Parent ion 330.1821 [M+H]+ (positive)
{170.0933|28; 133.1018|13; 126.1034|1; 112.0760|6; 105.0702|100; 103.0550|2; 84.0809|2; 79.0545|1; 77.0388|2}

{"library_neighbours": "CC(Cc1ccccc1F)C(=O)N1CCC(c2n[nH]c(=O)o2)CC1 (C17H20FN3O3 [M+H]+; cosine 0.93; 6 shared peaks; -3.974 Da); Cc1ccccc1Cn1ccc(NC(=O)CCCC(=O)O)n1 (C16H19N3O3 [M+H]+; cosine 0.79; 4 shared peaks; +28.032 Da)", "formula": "C18H23N3O3", "fragments": "170.0933 C7H12N3O2+, 133.1018 C10H13+, 105.0702 C8H9+", "name": "5-{1-[2-methyl-3-(2-methylphenyl)propanoyl]piperidin-4-yl}-2,3-dihydro-1,3,4-oxadiazol-2-one", "smiles": "Cc1ccccc1CC(C)C(=O)N1CCC(c2n[nH]c(=O)o2)CC1", "instrument": "Bruker timsTOF Pro 2", "collision_energy": "40 eV", "ccs": "177.8"}
